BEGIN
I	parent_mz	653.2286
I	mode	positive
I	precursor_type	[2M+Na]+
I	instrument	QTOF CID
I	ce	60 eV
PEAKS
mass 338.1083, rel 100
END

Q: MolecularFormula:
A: C14H16F3N3O2
Q: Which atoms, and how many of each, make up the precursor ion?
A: C28H32F6N6NaO4+
